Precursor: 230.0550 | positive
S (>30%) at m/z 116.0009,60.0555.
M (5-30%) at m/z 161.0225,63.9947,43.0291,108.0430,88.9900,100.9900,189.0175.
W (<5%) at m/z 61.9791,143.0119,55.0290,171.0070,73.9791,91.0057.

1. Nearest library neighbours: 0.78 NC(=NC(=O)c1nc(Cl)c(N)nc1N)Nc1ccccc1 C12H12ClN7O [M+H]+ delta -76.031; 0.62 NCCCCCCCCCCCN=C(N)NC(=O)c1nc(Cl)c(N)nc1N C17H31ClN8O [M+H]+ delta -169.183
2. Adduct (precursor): [M+H]+
3. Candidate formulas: C6H8ClN7O (-0.7 ppm), C8H11ClF3NO (-1.8 ppm), C11H7N3O3 (-4.4 ppm); 8 CHNOPSFCl formulas within 5 ppm
4. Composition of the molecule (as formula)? C6H8ClN7O
5. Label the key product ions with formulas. 143.0119 C4H4ClN4+; 108.0430 C4H4N4+; 60.0555 CH6N3+; 43.0291 CH3N2+
6. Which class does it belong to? Pyrazines
7. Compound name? Amiloride
8. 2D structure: NC(N)=NC(=O)c1nc(Cl)c(N)nc1N
9. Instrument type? Orbitrap ID-X
10. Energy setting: NCE 60%
